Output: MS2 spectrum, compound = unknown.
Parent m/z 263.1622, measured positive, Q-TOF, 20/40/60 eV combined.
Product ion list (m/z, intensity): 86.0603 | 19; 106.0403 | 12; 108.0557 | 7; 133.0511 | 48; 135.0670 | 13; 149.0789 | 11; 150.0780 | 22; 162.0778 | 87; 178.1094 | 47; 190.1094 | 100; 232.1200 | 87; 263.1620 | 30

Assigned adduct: [M+H]+. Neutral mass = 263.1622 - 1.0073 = 262.1549 Da.
Accurate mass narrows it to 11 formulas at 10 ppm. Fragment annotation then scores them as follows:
C12H18N6O +2.7 ppm, 98%
C10H23N4O2P -3.6 ppm, 80%
C11H23ClN4O -4.3 ppm, 80%
C11H22N2O5 +7.8 ppm, 85%
Highest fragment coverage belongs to C12H18N6O, which deviates by +2.7 ppm and has RDBE 7.
Top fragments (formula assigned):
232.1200 C11H14N5O+, loss of methylamine (CH5N)
190.1094 C9H12N5+, loss of C3H7NO
178.1094 C8H12N5+, loss of C4H7NO
162.0778 C7H8N5+, loss of C5H11NO
150.0780 C6H8N5+, loss of C6H11NO
133.0511 C6H5N4+, loss of C6H14N2O
86.0603 C4H8NO+, loss of C8H11N5
Hit: 3-[ethyl(9-methyl-9H-purin-6-yl)amino]-N-methylpropanamide, C12H18N6O, CCN(CCC(=O)NC)c1ncnc2c1ncn2C
